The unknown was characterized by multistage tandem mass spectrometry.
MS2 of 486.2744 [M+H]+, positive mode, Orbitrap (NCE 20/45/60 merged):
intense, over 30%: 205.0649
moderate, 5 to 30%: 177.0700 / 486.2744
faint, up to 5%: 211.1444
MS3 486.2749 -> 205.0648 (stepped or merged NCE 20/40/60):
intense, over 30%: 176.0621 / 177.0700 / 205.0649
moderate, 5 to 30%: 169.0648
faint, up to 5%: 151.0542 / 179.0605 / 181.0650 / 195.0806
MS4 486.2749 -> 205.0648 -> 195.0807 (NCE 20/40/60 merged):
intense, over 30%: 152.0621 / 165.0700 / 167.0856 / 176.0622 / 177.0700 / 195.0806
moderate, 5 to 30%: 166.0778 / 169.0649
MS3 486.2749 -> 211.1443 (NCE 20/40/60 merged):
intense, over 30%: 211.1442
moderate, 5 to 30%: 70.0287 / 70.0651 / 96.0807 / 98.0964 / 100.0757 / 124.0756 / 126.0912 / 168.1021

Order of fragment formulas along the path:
C30H36N3O3+ -(C15H27N3O2)-> C15H9O+
C30H36N3O3+ -(C19H17NO)-> C11H19N2O2+
Formula	C30H35N3O3
Class	Anthracenecarboxylic acids and derivatives
Smiles	O=C(c1c2ccccc2cc2ccccc12)N1CCC(N2CCCC(C(=O)N3CCOCC3)C2)CC1
